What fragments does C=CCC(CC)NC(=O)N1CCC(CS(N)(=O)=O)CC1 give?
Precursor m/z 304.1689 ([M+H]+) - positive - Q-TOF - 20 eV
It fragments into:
205.0646 999
179.0856 883
304.1697 631
262.1225 132
188.0380 49
124.0763 41
162.0589 37
222.0901 24
Collision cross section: 168.3
